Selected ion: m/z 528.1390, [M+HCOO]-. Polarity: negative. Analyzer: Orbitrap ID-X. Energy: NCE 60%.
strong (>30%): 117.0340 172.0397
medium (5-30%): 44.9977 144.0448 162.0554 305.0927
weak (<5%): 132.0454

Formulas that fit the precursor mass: C15H28Cl2N9O3P (-4.5 ppm), C16H28F3NO10S (+4.5 ppm), C27H21N3O6 (-4.6 ppm); 172 CHNOPSFCl formulas within 5 ppm. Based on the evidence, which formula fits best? C27H21N3O6. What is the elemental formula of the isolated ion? C28H22N3O8-. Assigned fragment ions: 305.0927 C18H13N2O3-; 132.0454 C8H6NO-; 117.0340 C8H5O-; 44.9977 CHO2-. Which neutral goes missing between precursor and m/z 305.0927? C10H9NO5. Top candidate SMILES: O=C(Cn1c(=O)n(Cc2ccc3c(c2)OCO3)c(=O)c2oc3ccccc3c21)NCc1ccccc1.
